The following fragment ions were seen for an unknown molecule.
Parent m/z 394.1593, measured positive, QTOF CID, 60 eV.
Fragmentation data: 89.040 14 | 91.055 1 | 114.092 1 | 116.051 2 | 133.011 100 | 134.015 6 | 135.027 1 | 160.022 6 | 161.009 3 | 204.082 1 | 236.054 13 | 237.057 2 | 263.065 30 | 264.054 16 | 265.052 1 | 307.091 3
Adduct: [M+H]+
Neutral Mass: 393.1511
Precursor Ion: C22H24N3O2S+
Fragments: 263.065 C16H11N2S+; 236.054 C15H10NS+; 160.022 C9H6NS+
Formula: C22H23N3O2S
Smiles: O=C(NCCN1CCOCC1)c1sc(-c2ccccc2)nc1-c1ccccc1
Name: N-[2-(morpholin-4-yl)ethyl]-2,4-diphenyl-1,3-thiazole-5-carboxamide
